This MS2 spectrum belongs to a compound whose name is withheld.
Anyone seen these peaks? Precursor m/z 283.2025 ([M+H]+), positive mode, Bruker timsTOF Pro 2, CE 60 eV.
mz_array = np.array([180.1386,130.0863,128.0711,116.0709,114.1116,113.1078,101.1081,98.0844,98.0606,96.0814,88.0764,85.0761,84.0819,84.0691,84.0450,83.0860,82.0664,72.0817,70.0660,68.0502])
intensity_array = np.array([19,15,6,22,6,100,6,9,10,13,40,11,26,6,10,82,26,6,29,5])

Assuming [M+H]+, what neutral mass results? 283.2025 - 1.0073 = 282.1952 Da.
Mass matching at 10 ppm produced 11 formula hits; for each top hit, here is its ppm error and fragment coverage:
C8H26N8OS +0.7 ppm, 71%
C15H26N2O3 +3.1 ppm, 93%
C9H27N6O2P +6.8 ppm, 83%
C8H23FN8O2 +8.6 ppm, 83%
C10H24F2N6O -9.7 ppm, 75%
Since C15H26N2O3 explains more fragment intensity than any rival, it was chosen (+3.1 ppm, RDBE 4).
So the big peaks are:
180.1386 C11H18NO+, loss of C4H9NO2
130.0863 C6H12NO2+, loss of C9H15NO
116.0709 C5H10NO2+, loss of C10H17NO
113.1078 C6H13N2+, loss of C9H14O3
88.0764 C4H10NO+, loss of C11H17NO2
84.0819 C5H10N+, loss of C10H17NO3
83.0860 C6H11+, loss of C9H16N2O3
82.0664 C5H8N+, loss of C10H19NO3
70.0660 C4H8N+, loss of C11H19NO3
Bond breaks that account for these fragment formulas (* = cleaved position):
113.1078 *CN1CCCN(*)CC1
83.0860 *CC1CCCC1
Compound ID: 3-[4-(2-cyclopentylacetyl)-1,4-diazepan-1-yl]propanoic acid; molecular formula C15H26N2O3; SMILES O=C(O)CCN1CCCN(C(=O)CC2CCCC2)CC1
